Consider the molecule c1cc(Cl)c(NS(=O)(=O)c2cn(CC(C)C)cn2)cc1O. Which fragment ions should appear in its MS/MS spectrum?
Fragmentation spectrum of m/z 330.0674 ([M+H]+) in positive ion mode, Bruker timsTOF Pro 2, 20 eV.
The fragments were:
peak	m/z	Int.
1	187.054	1000
2	330.068	863
3	143.014	431
4	205.065	114
5	125.108	101
6	172.067	86
7	274.005	52
8	173.074	45
9	124.100	24
